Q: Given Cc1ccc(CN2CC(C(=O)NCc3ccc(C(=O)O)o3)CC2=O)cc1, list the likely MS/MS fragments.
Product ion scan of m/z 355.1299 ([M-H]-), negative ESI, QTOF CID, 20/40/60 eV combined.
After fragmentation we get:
98.025 170 C4H4NO2-
110.025 74 C5H4NO2-
127.050 61 C5H7N2O2-
178.051 356 C9H8NO3-
207.068 129
207.077 999 C10H11N2O3-
231.114 38 C13H15N2O2-
CCS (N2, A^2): 191.6
